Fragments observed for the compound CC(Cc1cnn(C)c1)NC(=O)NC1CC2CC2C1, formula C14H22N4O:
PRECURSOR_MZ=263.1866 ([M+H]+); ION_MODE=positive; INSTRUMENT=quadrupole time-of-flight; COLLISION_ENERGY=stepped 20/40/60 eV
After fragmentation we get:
123.0922 (999, C7H11N2+), 95.0607 (381, C5H7N2+), 140.1186 (164, C7H14N3+), 166.0980 (164, C8H12N3O+), 81.0703 (92, C6H9+), 263.1869 (49, C14H23N4O+), 98.0969 (45, C6H12N+), 79.0547 (38, C6H7+), 80.0504 (30, C5H6N+), 96.0811 (28, C6H10N+), 183.1251 (28, C8H15N4O+), 83.0615 (27, C4H7N2+)
CCS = 167.1
